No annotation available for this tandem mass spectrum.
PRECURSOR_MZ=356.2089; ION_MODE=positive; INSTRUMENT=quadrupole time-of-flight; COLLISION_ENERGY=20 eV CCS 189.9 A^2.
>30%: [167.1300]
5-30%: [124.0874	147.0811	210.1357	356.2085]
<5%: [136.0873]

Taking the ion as [M+H]+, the neutral mass is 356.2089 - 1.0073 = 355.2016 Da.
Taking C19H25N5O2 from the 33 candidates at 10 ppm (+2.2 ppm error, RDBE 10).
Top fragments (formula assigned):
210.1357 C9H16N5O+, loss of C10H10O
167.1300 C8H15N4+, loss of C11H11NO2
147.0811 C10H11O+, loss of C9H15N5O
136.0873 C7H10N3+, loss of C12H16N2O2
124.0874 C6H10N3+, loss of C13H16N2O2
Proposed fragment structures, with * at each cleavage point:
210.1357 *NC(=O)N(C)Cc1nnc(C2CC2)n1C
167.1300 *N(C)Cc1nnc(C2CC2)n1C
147.0811 *C1CCCOc2ccccc21
136.0873 *Cc1nnc(C2CC2)n1C
Candidate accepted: CN(Cc1nnc(C2CC2)n1C)C(=O)NC1CCCOc2ccccc21, C19H25N5O2.
